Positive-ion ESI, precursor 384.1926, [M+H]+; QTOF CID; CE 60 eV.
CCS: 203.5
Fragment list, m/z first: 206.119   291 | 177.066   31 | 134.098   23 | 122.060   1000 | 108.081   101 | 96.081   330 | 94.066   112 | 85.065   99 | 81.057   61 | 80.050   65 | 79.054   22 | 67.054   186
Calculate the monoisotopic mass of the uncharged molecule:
383.1845
Precursor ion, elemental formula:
C21H26N3O4+
Top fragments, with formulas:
206.119 C12H16NO2+, 122.060 C7H8NO+, 96.081 C6H10N+, 94.066 C6H8N+, 67.054 C5H7+
Which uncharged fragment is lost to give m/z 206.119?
C9H10N2O2
Which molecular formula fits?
C21H25N3O4
SMILES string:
Cc1cc(C(=O)Nc2ccc3c(c2)NC(=O)C(C)O3)c(C)n1C1CCCOC1
